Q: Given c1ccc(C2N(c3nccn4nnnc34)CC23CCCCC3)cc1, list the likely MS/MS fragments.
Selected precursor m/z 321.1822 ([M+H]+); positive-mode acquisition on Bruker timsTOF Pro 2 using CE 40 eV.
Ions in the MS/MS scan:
-----
67.029=0.057
81.070=0.067
91.054=0.075
94.040=0.326
104.062=0.067
121.051=1.000
129.070=0.053
141.070=0.035
143.086=0.029
147.068=0.030
170.072=0.027
197.083=0.095
-----
Collision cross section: 176.8
